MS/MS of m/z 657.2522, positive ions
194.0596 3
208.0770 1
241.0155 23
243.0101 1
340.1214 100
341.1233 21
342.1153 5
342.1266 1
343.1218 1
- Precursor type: [2M+Na]+
- Based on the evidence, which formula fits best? C15H19N5OS
- Assigned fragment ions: 340.1214 C15H19N5NaOS+, 241.0155 C9H6N4NaOS+
- Give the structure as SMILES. CC1CCCCN1C(=O)CSc1n[nH]c(-c2ccccn2)n1
- Instrument: Bruker timsTOF Pro 2
- Collision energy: 60 eV
- Collision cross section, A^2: 248.2
